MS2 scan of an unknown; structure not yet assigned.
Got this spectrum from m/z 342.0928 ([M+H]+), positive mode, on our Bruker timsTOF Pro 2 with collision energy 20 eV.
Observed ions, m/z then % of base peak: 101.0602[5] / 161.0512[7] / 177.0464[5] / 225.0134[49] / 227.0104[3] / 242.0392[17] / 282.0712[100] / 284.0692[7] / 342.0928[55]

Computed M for [M+H]+: 342.0928 - 1.0073 = 341.0855
formula_candidates=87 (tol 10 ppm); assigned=C14H16FN3O4S; error=+2.8 ppm; rdbe=8
Going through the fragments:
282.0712 C12H13FN3O2S+, loss of C2H4O2
242.0392 C9H9FN3O2S+, loss of C5H8O2
225.0134 C9H6FN2O2S+, loss of C5H11NO2
161.0512 C9H6FN2+, loss of C5H11NO4S
101.0602 C5H9O2+, loss of C9H8FN3O2S
Assigned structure COC(=O)C(C)(C)NS(=O)(=O)c1ccc(-n2cccn2)c(F)c1; molecular formula C14H16FN3O4S.
